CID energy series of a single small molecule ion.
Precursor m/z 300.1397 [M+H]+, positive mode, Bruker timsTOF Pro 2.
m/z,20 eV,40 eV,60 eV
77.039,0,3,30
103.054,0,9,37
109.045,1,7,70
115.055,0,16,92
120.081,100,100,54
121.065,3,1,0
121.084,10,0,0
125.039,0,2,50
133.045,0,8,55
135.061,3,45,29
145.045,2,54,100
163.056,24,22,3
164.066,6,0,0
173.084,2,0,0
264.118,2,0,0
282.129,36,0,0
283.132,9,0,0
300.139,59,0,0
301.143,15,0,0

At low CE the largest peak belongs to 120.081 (C8H10N+); by high CE, 145.045 (C10H6F+) is largest.
Top-ranked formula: C18H18FNO2. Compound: 2-(3-fluorophenyl)-N-[4-(2-hydroxyethyl)phenyl]cyclopropane-1-carboxamide. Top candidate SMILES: O=C(Nc1ccc(CCO)cc1)C1CC1c1cccc(F)c1.
